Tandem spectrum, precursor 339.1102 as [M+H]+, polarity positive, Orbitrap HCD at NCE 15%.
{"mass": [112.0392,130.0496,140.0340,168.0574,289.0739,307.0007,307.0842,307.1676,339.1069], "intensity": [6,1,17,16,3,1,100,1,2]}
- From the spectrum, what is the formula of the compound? C16H19ClN2O4
- Translate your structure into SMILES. c1(C(C)(CNC(=O)CN2C(=O)CCC2=O)OC)cccc(Cl)c1
